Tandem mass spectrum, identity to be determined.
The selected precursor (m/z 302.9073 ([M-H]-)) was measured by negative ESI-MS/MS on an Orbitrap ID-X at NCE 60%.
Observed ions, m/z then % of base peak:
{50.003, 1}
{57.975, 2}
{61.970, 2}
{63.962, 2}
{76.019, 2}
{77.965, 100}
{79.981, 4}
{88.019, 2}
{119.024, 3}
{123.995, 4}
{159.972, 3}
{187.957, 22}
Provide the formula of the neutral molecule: C6H6Cl2N2O4S2. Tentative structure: NS(=O)(=O)c1cc(Cl)c(Cl)c(S(N)(=O)=O)c1. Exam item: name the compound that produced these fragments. dichlorphenamide.
